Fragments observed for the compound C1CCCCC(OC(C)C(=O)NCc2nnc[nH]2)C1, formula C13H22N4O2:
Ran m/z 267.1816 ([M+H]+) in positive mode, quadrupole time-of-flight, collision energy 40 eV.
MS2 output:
Large (above 30% of base peak): 99.067,82.041 | Medium (5-30%): 70.041,125.084 | Small (below 5%): 109.052,97.102,96.057
